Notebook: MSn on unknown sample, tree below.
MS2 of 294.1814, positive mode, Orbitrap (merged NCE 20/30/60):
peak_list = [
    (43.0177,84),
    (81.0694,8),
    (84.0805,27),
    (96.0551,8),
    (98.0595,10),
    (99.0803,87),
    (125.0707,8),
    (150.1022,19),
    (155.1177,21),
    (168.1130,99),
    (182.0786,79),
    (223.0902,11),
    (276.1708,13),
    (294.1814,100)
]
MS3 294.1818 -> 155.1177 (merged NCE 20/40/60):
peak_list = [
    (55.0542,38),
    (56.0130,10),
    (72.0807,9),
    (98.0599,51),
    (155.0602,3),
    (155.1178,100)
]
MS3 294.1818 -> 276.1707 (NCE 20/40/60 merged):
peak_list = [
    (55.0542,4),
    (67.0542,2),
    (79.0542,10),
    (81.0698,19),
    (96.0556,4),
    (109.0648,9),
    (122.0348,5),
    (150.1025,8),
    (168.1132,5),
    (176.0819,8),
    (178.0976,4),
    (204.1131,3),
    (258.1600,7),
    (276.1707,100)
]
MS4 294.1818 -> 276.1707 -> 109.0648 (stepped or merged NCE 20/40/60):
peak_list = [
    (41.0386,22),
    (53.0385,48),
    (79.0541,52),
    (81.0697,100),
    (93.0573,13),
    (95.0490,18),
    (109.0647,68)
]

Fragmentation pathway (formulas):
C15H24N3O3+ -(H2O)-> C15H22N3O2+ -(C8H13N3O)-> C7H9O+
{"adduct": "[M+H]+", "formula": "C15H23N3O3", "smiles": "CC1CC(C)C(C(=O)Nc2cc(C3CCCOC3)[nH]n2)O1", "name": "3,5-dimethyl-N-[5-(oxan-3-yl)-1H-pyrazol-3-yl]oxolane-2-carboxamide"}
